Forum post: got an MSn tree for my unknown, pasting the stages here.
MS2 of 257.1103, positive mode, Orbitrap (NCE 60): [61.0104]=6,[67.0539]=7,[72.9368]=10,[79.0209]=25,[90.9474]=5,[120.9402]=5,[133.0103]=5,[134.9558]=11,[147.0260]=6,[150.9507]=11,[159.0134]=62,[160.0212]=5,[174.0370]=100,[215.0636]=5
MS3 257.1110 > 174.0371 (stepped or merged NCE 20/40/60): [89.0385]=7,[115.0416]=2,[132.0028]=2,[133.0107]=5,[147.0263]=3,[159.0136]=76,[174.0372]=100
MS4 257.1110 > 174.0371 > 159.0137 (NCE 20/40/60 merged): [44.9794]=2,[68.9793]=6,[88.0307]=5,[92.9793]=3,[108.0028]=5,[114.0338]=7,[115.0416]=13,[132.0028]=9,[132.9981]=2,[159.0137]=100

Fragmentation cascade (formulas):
C15H17N2S+ -(C5H9N)-> C10H8NS+ -(CH3)-> C9H5NS+
How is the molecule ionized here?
[M+H-H2O]+
What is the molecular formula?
C15H18N2OS
Compound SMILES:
CN(C(=O)c1cc2ccccc2s1)C(CN)C1CC1
